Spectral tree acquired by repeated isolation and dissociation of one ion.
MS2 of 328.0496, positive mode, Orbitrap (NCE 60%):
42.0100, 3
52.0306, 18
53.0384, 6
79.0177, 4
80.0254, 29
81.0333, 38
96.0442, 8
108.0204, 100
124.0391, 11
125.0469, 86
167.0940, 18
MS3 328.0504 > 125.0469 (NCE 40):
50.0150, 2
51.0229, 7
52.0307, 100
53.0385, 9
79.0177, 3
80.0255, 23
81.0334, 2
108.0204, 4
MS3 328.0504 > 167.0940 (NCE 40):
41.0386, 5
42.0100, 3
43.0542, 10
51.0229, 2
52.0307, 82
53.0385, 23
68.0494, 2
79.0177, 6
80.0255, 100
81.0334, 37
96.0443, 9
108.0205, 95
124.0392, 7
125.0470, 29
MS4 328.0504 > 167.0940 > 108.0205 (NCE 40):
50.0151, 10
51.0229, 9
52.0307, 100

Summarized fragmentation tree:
C15H16Cl2NO3+ -(C9H9Cl2O)-> C6H7NO2+
C15H16Cl2NO3+ -(C6H3Cl2O)-> C9H13NO2+ -(C3H9N)-> C6H4O2+
Adduct	[M+H]+
Formula	C15H15Cl2NO3
Smiles	c1c(Cl)ccc(Cl)c1OCc1ccc(C(=O)NC(C)C)o1
